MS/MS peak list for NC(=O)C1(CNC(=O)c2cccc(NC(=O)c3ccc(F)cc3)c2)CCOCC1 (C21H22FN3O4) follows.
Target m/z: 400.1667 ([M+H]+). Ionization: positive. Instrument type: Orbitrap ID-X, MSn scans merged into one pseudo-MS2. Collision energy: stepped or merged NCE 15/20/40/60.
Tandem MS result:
m/z (Th),I
242.0612,100
123.0241,70
383.1401,42
97.0647,28
214.0664,22
355.1449,18
75.0229,12
113.0398,8
188.0507,6
94.0287,4
186.0714,4
96.0807,4
325.1347,3
259.0878,3
69.0698,3
79.0542,2
43.0179,2
